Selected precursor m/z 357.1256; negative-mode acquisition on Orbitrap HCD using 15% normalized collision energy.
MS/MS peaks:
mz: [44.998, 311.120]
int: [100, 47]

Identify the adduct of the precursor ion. [M+HCOO]-
Formula: C18H17FN2O2
Which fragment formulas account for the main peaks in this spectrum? 311.120 C18H16FN2O2-
Molecular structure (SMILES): O=C(NCC1CC(=O)N(c2ccccc2)C1)c1ccccc1F
